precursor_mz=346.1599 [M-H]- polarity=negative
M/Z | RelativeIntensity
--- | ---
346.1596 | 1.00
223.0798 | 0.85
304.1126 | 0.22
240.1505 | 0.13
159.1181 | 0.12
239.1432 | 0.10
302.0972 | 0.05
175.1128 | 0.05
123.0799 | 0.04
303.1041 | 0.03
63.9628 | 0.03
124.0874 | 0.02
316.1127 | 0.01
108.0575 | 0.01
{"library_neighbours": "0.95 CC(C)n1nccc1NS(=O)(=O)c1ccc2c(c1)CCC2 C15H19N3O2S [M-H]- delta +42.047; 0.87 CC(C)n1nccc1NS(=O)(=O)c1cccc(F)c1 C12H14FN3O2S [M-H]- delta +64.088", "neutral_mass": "347.1667", "formula": "C18H25N3O2S", "fragments": "304.1126 C15H18N3O2S-; 303.1041 C15H17N3O2S-; 302.0972 C15H16N3O2S-; 223.0798 C12H15O2S-; 159.1181 C12H15-", "smiles": "CC(C)n1nccc1NS(=O)(=O)c1ccc(C2CCCCC2)cc1", "instrument": "Bruker timsTOF Pro 2", "collision_energy": "40 eV", "ccs": "191.8"}
